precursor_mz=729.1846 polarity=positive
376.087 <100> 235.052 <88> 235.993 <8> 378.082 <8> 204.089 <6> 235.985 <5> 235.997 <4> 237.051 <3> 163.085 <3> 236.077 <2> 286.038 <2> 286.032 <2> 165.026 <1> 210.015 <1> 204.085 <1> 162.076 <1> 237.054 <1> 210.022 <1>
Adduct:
[2M+Na]+
Top-ranked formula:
C14H19N5O2S2
Substructures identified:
amide; thioether
Structure, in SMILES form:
CC(C)(C)c1cc(NC(=O)CSc2nnc(NC3CC3)s2)on1
MS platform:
Bruker timsTOF Pro 2
Collision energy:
60 eV
CCS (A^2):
285.1
